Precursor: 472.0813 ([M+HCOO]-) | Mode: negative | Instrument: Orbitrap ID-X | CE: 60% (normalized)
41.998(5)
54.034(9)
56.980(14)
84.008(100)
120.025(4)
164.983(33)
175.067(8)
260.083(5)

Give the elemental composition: C21H18FN3O2S2
Fragment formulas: 175.067 C10H8FN2-; 84.008 C3H2NO2-; 41.998 CNO-
Diagnostic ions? 41.998 = cyanate
Total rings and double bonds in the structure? 14
Give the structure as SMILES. Cn1nc(-c2ccc(F)cc2)cc1C(=O)NCC(O)c1ccc(-c2cccs2)s1
